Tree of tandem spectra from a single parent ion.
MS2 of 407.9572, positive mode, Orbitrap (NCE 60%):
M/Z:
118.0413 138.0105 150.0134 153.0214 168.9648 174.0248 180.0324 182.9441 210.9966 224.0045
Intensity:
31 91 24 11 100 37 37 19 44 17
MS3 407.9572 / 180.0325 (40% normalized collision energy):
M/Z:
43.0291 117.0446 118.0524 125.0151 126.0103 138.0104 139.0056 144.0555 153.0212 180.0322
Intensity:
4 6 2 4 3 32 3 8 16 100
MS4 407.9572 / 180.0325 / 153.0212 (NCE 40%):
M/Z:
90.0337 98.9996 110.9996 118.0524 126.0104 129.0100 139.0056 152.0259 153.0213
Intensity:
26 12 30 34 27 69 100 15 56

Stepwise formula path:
C16H12BrClN3OS+, minus C8H5BrOS gives C8H7ClN3+, minus CHN gives C7H6ClN2+
{"adduct": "[M+H]+", "formula": "C16H11BrClN3OS", "smiles": "O=C(CSc1n[nH]c(-c2ccccc2Cl)n1)c1ccc(Br)cc1"}
